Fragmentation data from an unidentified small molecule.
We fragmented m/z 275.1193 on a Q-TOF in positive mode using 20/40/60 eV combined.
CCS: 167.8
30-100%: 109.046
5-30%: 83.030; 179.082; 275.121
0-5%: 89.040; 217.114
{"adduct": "[M+H]+", "neutral_mass": "274.1118", "fragments": "179.082 C9H11N2O2+, 109.046 C7H6F+", "formula": "C15H15FN2O2", "rdbe": "9", "smiles": "O=C(CO)Nc1cccc(NCc2ccc(F)cc2)c1"}
